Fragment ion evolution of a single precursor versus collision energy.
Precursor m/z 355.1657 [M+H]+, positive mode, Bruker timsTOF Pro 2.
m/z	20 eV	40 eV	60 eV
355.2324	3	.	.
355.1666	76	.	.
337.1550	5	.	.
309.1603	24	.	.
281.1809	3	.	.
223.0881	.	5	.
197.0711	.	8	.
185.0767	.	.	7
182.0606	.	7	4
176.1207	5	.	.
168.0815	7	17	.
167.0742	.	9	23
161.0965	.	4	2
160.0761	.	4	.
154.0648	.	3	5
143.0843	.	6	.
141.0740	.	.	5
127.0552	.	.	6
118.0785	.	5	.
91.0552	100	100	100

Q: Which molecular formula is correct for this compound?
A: C20H22N2O4
Q: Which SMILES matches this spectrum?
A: O=C(O)c1ccnc(C(=O)N(Cc2ccccc2)CC2CCOCC2)c1
